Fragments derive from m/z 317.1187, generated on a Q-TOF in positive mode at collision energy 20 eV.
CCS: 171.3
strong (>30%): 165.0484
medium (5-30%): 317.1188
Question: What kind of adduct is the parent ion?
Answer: [M+H]+
Question: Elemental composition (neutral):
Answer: C14H16N6OS
Question: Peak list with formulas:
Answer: 165.0484 C8H9N2S+
Question: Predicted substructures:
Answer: amide; imidazole; thiazole
Question: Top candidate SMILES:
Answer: Cc1cn2c(CN(C)C(=O)c3nccnc3N)c(C)nc2s1
